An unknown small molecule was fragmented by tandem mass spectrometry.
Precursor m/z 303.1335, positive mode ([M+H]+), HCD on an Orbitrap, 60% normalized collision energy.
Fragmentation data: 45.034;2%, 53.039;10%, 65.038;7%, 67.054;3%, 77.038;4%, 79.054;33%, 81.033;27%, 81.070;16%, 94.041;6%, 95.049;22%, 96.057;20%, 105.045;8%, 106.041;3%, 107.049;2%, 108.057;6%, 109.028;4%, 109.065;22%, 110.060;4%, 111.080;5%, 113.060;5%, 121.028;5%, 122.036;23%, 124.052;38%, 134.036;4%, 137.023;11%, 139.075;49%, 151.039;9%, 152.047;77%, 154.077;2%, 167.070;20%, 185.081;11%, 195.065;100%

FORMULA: C16H18N2O4
GROUPS: amide, methoxy, benzene ring, pyridine
NAME: 3,4,5-trimethoxy-N-(pyridin-2-ylmethyl)benzamide
SMILES: O(C)c1cc(C(=O)NCc2ccccn2)cc(OC)c1OC
